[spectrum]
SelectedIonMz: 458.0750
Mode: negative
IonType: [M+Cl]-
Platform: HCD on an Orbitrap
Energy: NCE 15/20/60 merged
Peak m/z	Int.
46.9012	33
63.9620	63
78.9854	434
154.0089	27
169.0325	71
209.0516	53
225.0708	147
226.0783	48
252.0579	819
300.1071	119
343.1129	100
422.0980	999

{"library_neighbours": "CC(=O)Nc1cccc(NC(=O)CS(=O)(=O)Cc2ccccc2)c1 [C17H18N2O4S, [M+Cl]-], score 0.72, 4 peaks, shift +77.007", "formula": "C22H18FN3O3S", "fragments": "422.0980 C22H17FN3O3S-, 343.1129 C21H14FN3O-, 226.0783 C13H9FN3-, 209.0516 C13H6FN2-, 169.0325 C8H9O2S-, 78.9854 CH3O2S-, 63.9620 O2S-", "groups": "amide; sulfone; benzene ring; imidazole; aryl fluoride", "name": "N-[4-(4-fluoro-1H-1,3-benzodiazol-2-yl)phenyl]-5-methanesulfonyl-2-methylbenzamide", "smiles": "Cc1ccc(S(C)(=O)=O)cc1C(=O)Nc1ccc(-c2nc3c(F)cccc3[nH]2)cc1"}
